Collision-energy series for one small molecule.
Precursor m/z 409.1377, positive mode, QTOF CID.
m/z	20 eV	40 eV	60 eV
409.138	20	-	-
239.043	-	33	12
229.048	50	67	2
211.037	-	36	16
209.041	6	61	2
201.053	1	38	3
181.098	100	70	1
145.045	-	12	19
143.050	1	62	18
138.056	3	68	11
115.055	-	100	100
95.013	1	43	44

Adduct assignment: [M+H]+
Fragment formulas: 229.048 C11H8F3O2+; 211.037 C11H6F3O+; 209.041 C11H7F2O2+; 201.053 C10H8F3O+
What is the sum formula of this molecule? C20H19F3N2O4
Compound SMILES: FC(F)(F)Oc1ccc(C2CC2C(=O)N2CCN(C(=O)c3ccco3)CC2)cc1
